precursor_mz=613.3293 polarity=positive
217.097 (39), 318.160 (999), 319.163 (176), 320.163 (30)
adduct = [2M+Na]+
neutral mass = 295.1696
formula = C15H22FN3O2
precursor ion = C30H44F2N6NaO4+
name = [(2S,4S)-1-(3-cyclohexyl-1H-pyrazole-5-carbonyl)-4-fluoropyrrolidin-2-yl]methanol
smiles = C1CCC(c2cc(C(=O)N3CC(F)CC3CO)[nH]n2)CC1
instrument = Bruker timsTOF Pro 2
collision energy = 60 eV
ccs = 243.1
